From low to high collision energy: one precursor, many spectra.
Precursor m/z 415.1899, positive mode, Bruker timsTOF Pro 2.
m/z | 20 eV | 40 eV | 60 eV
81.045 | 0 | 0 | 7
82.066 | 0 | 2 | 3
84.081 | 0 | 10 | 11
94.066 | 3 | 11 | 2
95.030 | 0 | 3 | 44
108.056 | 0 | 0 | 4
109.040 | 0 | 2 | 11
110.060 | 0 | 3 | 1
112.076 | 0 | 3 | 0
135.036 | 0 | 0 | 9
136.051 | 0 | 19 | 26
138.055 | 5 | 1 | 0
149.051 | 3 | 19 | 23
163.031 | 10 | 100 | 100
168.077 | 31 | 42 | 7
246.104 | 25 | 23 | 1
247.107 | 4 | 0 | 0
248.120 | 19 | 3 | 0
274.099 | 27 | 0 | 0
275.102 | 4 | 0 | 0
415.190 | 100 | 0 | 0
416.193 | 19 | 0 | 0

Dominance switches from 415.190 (C20H24FN6O3+) to 163.031 (C8H4FN2O+) across the collision energy range.
{"adduct": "[M+H]+", "formula": "C20H23FN6O3", "smiles": "COCCn1cc(NC(=O)N2CCCC(c3nc(-c4cccc(F)c4)no3)C2)cn1"}
